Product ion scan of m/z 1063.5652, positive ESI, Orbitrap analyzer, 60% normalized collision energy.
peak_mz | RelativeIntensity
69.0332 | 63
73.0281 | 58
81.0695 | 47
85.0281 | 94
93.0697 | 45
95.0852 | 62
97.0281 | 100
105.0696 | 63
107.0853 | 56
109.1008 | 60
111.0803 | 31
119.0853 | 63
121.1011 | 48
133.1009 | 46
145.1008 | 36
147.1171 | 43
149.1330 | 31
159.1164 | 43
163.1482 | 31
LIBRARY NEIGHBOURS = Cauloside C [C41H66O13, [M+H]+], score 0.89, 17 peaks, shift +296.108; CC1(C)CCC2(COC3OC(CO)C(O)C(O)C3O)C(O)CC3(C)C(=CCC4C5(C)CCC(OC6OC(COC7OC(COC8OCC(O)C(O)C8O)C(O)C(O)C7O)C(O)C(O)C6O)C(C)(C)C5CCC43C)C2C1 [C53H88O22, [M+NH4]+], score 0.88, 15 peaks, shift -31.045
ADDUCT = [M+H]+
FORMULA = C52H86O22
FRAGMENTS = 97.0281 C5H5O2+; 85.0281 C4H5O2+; 69.0332 C4H5O+
SMILES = OC1C(OC2C(OC3COC(OC4CCC5(C)C(CCC6(C)C5CCC57OCC8(CCC(C)(C)CC85)C(O)CC67C)C4(C)CO)C(OC4OC(CO)C(O)C(O)C4O)C3O)OC(CO)C(O)C2O)OCC(O)C1O
NAME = desglucoanagalloside B
MAIN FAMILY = Primulaceae
